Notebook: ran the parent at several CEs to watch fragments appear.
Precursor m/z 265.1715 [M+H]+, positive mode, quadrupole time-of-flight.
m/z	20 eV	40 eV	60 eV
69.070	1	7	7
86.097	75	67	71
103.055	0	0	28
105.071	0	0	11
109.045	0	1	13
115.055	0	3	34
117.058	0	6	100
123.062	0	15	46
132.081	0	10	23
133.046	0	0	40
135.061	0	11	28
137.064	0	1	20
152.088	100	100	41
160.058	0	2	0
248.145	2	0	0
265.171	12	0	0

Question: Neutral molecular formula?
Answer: C15H21FN2O
Question: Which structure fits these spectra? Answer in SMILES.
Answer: CCCCC(N)C(=O)N1CCc2c(F)cccc2C1
Question: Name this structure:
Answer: 2-amino-1-(5-fluoro-1,2,3,4-tetrahydroisoquinolin-2-yl)hexan-1-one
